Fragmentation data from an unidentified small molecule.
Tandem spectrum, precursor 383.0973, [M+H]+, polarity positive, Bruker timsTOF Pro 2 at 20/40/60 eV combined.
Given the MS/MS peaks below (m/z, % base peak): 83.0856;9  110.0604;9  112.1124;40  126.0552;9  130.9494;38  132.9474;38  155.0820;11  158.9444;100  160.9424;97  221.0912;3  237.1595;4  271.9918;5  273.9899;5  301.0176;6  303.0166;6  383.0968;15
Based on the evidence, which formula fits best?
C17H23BrN2O3
Which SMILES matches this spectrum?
CN(Cc1ccc(Br)o1)C(=O)C1CC(=O)N(C2CCCCC2)C1
